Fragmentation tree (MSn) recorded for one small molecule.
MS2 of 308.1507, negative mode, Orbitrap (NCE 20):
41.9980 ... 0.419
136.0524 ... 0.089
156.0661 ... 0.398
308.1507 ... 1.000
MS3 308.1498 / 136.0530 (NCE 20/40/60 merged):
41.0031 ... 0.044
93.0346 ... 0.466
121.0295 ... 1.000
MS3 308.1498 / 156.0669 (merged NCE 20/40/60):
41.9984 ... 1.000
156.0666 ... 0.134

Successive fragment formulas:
C16H22NO5-, minus C8H14NO3 gives C8H8O2-
C16H22NO5-, minus C9H12O2 gives C7H10NO3-
What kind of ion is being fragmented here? [M-H]-
Chemical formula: C16H23NO5
Enter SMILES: OC1(CNC(=O)Cc2ccc(OC)c(OC)c2)CCOCC1
